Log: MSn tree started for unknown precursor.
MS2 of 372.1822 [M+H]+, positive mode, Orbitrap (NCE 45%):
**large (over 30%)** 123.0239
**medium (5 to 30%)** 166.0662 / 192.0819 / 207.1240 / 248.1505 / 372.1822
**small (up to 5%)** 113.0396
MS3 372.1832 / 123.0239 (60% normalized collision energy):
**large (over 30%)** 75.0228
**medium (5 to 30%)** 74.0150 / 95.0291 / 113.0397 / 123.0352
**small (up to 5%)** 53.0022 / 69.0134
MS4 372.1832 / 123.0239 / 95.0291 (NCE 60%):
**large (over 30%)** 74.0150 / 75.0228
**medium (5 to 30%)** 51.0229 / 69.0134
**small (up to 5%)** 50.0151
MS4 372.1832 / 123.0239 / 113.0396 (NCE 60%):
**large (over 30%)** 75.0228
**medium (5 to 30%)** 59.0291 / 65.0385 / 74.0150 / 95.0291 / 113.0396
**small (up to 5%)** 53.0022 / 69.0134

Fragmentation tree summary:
C19H23FN5O2+, minus C12H19N5O gives C7H4FO+, minus CO gives C6H4F+
Give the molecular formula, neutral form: C19H22FN5O2. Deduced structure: O=C(c1cccc(F)c1)N1CCN(c2cc(N3CCOCC3)ncn2)CC1.
